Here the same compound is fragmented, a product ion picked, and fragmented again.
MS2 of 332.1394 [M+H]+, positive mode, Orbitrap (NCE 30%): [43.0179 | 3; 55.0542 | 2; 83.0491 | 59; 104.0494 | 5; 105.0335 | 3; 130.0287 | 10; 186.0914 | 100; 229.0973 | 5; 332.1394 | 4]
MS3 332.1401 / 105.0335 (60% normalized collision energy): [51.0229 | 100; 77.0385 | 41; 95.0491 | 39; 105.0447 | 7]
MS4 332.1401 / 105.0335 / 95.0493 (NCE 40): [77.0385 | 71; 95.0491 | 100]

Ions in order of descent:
C20H18N3O2+, minus C13H13N3O gives C7H5O+
FORMULA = C20H17N3O2
SMILES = Cc1oc(-c2ccccc2)nc1CCNC(=O)c1cccc(C#N)c1
